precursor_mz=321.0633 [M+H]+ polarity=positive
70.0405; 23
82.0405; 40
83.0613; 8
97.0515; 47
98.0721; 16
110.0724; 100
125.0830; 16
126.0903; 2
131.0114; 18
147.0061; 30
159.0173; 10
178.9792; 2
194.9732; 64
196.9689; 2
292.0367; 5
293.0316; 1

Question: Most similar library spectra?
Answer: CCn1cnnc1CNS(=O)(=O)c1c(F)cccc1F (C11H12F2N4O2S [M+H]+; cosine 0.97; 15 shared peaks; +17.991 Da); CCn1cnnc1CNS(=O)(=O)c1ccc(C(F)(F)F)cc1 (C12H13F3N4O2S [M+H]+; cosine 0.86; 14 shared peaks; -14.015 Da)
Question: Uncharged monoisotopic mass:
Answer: 320.0555
Question: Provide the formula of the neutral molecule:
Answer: C11H11F3N4O2S
Question: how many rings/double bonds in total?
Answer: 7
Question: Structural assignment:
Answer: n1cn(CC)c(CNS(=O)(=O)c2ccc(F)c(F)c2F)n1
Question: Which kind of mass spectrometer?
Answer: Bruker timsTOF Pro 2
Question: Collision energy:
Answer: 40 eV
Question: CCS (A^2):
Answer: 164.6
